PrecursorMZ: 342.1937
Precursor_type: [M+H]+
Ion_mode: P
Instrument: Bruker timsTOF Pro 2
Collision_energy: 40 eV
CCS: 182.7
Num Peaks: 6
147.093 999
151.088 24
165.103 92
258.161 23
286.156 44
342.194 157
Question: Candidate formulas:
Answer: C9H25FN9O2P (+3.3 ppm), C18H23N5O2 (+3.7 ppm), C23H23N3 (-8.1 ppm); 30 CHNOPSFCl formulas within 10 ppm
Question: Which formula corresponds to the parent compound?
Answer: C18H23N5O2
Question: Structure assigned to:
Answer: 2-[3-(3-methyl-1,2,4-oxadiazol-5-yl)piperidine-1-carbonyl]-4-(pyrrolidin-1-yl)pyridine
Question: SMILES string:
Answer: Cc1noc(C2CCCN(C(=O)c3cc(N4CCCC4)ccn3)C2)n1
